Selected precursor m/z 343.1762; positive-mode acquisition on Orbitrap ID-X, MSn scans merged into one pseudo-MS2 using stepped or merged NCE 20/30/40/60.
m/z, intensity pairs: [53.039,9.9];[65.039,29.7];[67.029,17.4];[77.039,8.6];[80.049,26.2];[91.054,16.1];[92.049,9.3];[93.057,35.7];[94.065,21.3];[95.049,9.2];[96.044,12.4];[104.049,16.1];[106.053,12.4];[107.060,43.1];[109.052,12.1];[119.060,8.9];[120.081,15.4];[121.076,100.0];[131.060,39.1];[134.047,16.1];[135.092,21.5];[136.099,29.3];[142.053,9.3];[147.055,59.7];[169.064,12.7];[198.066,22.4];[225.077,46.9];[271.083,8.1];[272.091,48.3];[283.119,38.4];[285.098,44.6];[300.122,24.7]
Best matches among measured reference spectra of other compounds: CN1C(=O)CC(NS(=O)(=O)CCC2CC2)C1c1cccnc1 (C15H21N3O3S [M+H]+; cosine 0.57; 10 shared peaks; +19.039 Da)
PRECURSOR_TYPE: [M+H]+
What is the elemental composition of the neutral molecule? C18H22N4O3
Structure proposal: CCN(c1ccc(NC(=O)c2cnc(C(=O)OC)cn2)cc1)C(C)C
